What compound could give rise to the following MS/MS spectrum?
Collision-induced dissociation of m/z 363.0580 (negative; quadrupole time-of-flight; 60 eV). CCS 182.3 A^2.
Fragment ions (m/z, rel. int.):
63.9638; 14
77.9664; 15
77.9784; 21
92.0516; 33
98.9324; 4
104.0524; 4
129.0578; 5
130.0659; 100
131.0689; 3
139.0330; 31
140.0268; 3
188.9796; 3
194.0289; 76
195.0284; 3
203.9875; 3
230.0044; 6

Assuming [M-H]-, subtracting the adduct gives 363.0580 + 1.0073 = 364.0653 Da for the neutral.
155 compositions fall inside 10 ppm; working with C17H17ClN2O3S (+1.2 ppm; RDBE 10).
Fragment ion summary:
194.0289 C9H8NO2S-, loss of C8H8ClNO
130.0659 C9H8N-, loss of C8H8ClNO3S
92.0516 C6H6N-, loss of C11H10ClNO3S
77.9784 CH2O2S-, loss of C16H14ClN2O
77.9664 NO2S-, loss of C17H16ClNO
Pieces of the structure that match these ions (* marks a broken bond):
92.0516 *N(*)c1ccccc1
77.9664 *NS(*)(=O)=O
Name: 2-chloro-3-methyl-N-(2-oxo-1-phenylpyrrolidin-3-yl)benzene-1-sulfonamide; Formula: C17H17ClN2O3S; SMILES: Cc1cccc(S(=O)(=O)NC2CCN(c3ccccc3)C2=O)c1Cl
